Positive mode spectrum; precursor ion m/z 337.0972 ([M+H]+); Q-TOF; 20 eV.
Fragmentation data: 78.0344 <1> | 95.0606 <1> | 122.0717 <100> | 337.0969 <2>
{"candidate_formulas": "C10H19ClF2N2O6 (-0.1 ppm), C14H16N4O4S (+2.1 ppm), C11H14F6N2O3 (-2.8 ppm); 94 CHNOPSFCl formulas within 10 ppm", "formula": "C14H16N4O4S", "fragments": "122.0717 C6H8N3+", "name": "methyl 3-{[1-(4H-1,2,4-triazol-3-yl)cyclobutyl]sulfamoyl}benzoate", "smiles": "COC(=O)c1cccc(S(=O)(=O)NC2(c3nnc[nH]3)CCC2)c1"}
